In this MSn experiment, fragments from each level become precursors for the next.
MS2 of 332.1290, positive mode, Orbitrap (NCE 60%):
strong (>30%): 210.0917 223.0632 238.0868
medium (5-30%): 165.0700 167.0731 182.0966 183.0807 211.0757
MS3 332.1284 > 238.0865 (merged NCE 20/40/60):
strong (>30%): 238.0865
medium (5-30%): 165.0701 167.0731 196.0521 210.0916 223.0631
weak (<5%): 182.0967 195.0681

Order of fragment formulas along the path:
C21H18NO3+ -(C6H6O)-> C15H12NO2+
{"adduct": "[M+H]+", "formula": "C21H17NO3", "name": "BHPI", "smiles": "Cc1cccc2c1NC(=O)C2(c1ccc(O)cc1)c1ccc(O)cc1"}
